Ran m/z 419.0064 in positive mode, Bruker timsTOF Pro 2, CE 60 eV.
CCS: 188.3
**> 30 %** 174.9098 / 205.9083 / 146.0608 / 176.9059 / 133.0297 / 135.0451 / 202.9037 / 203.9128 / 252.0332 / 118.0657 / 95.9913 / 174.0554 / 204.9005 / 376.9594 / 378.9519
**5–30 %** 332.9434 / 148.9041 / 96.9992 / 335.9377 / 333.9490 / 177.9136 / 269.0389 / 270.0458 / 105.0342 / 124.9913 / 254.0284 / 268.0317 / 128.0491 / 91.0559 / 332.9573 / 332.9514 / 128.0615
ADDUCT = [M+H]+
NEUTRAL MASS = 417.9987
FORMULA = C18H15BrN2O3S
SMILES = C=CCOc1ccc(C=Cc2nc3sc(Br)cc3c(=O)[nH]2)cc1OC
